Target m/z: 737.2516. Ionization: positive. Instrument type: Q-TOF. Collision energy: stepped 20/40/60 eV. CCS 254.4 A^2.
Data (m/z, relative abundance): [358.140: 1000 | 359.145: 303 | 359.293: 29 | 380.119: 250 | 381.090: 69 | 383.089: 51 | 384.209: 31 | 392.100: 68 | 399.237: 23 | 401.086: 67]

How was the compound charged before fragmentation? [2M+Na]+. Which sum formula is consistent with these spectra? C18H19N3O5. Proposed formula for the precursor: C36H38N6NaO10+.
